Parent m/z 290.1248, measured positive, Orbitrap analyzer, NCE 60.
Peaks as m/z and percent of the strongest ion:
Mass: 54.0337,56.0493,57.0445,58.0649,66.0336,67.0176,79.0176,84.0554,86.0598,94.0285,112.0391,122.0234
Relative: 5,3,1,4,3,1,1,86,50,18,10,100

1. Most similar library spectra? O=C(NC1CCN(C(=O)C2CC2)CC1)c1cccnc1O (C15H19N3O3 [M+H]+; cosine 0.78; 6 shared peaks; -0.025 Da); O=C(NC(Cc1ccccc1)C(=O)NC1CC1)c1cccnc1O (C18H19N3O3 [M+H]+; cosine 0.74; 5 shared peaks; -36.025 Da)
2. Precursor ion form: [M+H]+
3. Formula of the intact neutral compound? C13H15N5O3
4. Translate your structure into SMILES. Cn1ncnc1C1COCCN1C(=O)c1ccc(=O)[nH]c1
